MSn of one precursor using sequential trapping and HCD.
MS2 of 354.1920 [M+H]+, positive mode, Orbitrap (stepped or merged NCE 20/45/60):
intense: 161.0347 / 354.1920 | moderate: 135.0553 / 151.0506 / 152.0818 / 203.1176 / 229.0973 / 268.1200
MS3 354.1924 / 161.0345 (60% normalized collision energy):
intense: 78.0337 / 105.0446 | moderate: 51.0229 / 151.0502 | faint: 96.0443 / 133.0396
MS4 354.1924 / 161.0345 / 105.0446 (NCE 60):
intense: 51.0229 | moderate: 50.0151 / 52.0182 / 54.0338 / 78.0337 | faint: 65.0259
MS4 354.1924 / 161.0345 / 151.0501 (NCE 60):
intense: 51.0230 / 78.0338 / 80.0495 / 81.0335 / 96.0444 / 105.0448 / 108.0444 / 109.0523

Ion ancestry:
C19H24N5O2+, minus C11H19N3 gives C8H5N2O2+, minus C2O2 gives C6H5N2+
1. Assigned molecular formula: C19H23N5O2
2. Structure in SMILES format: CC(C)c1cc(NC(=O)c2ccc3c(c2)[nH]c(=O)n3C2CCCC2)n[nH]1
